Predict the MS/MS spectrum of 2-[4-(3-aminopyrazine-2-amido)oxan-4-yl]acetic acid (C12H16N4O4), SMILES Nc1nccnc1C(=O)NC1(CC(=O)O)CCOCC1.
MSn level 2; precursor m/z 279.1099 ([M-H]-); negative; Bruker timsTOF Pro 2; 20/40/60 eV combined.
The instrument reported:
92.0251;2 "C4H2N3-",94.0415;3 "C4H4N3-",111.0452;3 "C6H7O2-"
119.0364;37 "C5H3N4-",137.0471;100 "C5H5N4O-",141.0561;11 "C7H9O3-"
279.1102;60 "C12H15N4O4-"
